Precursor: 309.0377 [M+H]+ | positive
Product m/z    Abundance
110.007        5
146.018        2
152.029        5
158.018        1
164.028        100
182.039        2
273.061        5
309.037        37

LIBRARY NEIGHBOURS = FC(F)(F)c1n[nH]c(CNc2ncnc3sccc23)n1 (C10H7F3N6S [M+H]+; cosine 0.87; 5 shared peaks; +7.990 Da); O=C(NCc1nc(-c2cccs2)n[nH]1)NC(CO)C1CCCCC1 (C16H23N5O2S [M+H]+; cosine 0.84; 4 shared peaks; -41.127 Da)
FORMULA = C13H10ClFN4S
SMILES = Fc1ccc(NCc2nc(-c3cccs3)n[nH]2)c(Cl)c1
INSTRUMENT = Bruker timsTOF Pro 2
COLLISION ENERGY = 20 eV
CCS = 167.0
